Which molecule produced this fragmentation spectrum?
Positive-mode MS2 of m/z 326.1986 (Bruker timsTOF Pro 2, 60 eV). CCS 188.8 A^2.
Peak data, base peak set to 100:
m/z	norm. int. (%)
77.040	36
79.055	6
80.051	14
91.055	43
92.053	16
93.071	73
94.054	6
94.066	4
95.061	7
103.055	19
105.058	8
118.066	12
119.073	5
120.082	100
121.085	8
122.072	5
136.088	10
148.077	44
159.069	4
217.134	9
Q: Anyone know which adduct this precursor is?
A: [M+H]+
Q: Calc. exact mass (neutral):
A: 325.1903
Q: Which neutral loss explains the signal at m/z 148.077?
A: C9H14N4
Q: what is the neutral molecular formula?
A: C18H23N5O
Q: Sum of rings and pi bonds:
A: 10
Q: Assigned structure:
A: Cc1nccc(N2CCN(C(=O)c3ccc(CC)nc3C)CC2)n1
Q: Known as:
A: 4-[4-(6-ethyl-2-methylpyridine-3-carbonyl)piperazin-1-yl]-2-methylpyrimidine
